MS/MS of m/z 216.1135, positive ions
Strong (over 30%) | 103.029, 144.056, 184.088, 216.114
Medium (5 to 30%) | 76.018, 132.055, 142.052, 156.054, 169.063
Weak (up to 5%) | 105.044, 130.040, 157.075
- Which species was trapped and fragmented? [M+H-CH3OH]+
- What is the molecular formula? C13H17N3O2
- Assigned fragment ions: 184.088 C11H10N3+, 156.054 C9H6N3+, 144.056 C8H6N3+, 142.052 C9H6N2+, 132.055 C7H6N3+, 130.040 C7H4N3+, 103.029 C6H3N2+, 76.018 C5H2N+
- Structure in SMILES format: COCC1CC(OC)CN1c1ccc(C#N)cn1
- Identify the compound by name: 6-[(2S,4R)-4-methoxy-2-(methoxymethyl)pyrrolidin-1-yl]pyridine-3-carbonitrile
- Instrument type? Bruker timsTOF Pro 2
- Collision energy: 20/40/60 eV combined
- CCS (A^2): 146.7
